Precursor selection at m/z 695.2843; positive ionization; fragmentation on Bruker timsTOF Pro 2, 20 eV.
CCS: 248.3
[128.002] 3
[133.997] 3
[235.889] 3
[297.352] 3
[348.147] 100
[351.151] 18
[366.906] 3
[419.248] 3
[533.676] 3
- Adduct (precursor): [2M+H]+
- Determine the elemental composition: C18H22ClN3O2
- Structure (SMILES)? CN(C(=O)c1cc(Cl)cn1C)c1ccc(C(=O)NC(C)(C)C)cc1
